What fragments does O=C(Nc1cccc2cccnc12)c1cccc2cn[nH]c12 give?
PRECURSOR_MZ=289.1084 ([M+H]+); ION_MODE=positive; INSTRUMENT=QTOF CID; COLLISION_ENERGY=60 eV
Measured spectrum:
Mz = 90.0341 abundance = 100; Mz = 101.0388 abundance = 3; Mz = 117.0450 abundance = 59 ion = C7H5N2+; Mz = 128.0498 abundance = 3 ion = C9H6N+; Mz = 145.0400 abundance = 22 ion = C8H5N2O+; Mz = 242.0840 abundance = 5
Collision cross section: 161.8
